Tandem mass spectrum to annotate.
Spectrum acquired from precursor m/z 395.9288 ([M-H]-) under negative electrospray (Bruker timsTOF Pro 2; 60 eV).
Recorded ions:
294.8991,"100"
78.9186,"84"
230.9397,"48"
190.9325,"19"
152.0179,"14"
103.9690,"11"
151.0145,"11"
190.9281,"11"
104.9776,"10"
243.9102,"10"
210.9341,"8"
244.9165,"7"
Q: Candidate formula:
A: C11H10BrF2N3O2S2
Q: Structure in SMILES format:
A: CC(C)c1nnc(NS(=O)(=O)c2cc(F)c(Br)cc2F)s1
Q: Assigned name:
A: 4-bromo-2,5-difluoro-N-[5-(propan-2-yl)-1,3,4-thiadiazol-2-yl]benzene-1-sulfonamide
